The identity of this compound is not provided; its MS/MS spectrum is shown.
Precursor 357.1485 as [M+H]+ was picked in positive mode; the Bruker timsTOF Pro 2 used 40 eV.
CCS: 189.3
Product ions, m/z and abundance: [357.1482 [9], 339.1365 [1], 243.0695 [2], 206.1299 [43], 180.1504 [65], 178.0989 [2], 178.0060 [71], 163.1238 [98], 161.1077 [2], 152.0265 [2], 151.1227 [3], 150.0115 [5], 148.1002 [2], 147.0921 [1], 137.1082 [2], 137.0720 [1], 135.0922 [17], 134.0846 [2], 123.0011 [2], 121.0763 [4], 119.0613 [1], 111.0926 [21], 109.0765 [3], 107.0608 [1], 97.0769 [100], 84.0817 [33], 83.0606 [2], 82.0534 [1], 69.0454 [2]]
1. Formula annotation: C19H21ClN4O
2. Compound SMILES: CCn1ccnc1C1CCCCN1C(=O)c1cc2cc(Cl)ccc2[nH]1
